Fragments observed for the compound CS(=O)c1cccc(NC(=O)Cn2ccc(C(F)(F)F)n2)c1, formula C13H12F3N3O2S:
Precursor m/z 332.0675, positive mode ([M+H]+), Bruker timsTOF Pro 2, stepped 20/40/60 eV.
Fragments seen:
{(312.062 100), (149.033 71), (332.069 32), (264.059 15), (165.025 13), (101.020 9), (292.056 7), (99.036 6), (105.058 6), (129.027 6), (132.045 5), (93.058 4), (152.017 4), (131.042 4), (153.024 4), (168.049 4), (102.015 4), (156.048 4), (284.069 3), (104.050 3)}
Ion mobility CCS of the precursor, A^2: 171.3
